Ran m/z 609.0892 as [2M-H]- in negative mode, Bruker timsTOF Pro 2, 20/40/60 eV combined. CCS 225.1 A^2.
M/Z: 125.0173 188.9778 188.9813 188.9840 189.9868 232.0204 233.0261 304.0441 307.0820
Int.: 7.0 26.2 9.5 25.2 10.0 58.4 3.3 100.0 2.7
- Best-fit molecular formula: C12H16ClNO4S
- Which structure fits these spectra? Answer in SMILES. CCN(C(C)C(=O)O)S(=O)(=O)c1ccc(Cl)c(C)c1
